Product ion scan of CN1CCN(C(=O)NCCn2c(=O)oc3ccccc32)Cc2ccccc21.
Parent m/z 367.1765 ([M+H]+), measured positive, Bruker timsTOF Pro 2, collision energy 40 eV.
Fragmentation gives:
major	146.097 [C10H12N+], 162.055 [C9H8NO2+], 163.123 [C10H15N2+], 189.103 [C11H13N2O+]
moderate	91.055 [C7H7+], 118.065 [C8H8N+], 120.081 [C8H10N+], 131.074 [C9H9N+], 132.081 [C9H10N+], 134.097 [C9H12N+], 174.079 [C10H10N2O+], 248.103 [C12H14N3O3+]
CCS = 179.7
